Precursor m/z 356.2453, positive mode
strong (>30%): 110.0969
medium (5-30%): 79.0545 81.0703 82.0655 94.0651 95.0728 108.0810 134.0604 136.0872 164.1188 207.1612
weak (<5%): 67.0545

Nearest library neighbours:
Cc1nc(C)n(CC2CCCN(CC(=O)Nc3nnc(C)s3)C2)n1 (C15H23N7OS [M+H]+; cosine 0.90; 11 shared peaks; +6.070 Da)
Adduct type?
[M+H]+
Deduce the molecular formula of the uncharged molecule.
C20H29N5O
Which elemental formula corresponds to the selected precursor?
C20H30N5O+
What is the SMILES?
Cc1nc(C)n(CC2CCCN(CCC(=O)N(C)c3ccccc3)C2)n1
MS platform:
Bruker timsTOF Pro 2
Energy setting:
60 eV
CCS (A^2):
185.8
